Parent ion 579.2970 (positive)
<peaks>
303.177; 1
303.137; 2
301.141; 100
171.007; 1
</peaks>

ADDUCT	[2M+Na]+
FORMULA	C17H18N4
SMILES	Cc1n[nH]c2ncc(CN3CC(C)c4ccccc43)cc12
INSTRUMENT	Bruker timsTOF Pro 2
COLLISION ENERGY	40 eV
CCS	248.0
